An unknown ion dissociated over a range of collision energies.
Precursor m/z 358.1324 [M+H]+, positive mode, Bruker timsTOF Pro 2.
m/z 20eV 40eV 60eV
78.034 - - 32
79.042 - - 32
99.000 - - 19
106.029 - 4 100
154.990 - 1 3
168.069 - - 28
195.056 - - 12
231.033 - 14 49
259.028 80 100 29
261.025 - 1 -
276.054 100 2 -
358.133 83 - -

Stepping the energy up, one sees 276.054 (C13H11ClN3O2+) lose its lead to 106.029 (C6H4NO+).
Q: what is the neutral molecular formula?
C19H20ClN3O2
Inferred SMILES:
O=C(Nc1ccc(Cl)c(C(=O)NC2CCCCC2)c1)c1ccncc1
